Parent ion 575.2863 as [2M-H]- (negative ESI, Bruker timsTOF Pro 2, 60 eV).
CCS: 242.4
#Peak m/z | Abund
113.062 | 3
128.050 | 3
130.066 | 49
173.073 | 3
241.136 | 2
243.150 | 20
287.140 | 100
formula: C16H20N2O3
fragments: 287.140 C16H19N2O3-; 243.150 C15H19N2O-; 130.066 C9H8N-; 128.050 C9H6N-
groups: carboxylic acid; amide; benzene ring; indole
smiles: CCCC(C)(NC(=O)c1cn(C)c2ccccc12)C(=O)O
name: 2-methyl-2-[(1-methyl-1H-indol-3-yl)formamido]pentanoic acid
